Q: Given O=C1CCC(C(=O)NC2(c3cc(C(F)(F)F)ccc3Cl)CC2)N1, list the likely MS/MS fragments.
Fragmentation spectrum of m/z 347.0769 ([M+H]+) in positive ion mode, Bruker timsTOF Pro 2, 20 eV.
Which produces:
84.0445 29
208.0569 20
219.0181 13
236.0455 100
291.0950 10
327.0699 13
347.0777 24
Ion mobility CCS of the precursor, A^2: 181.1
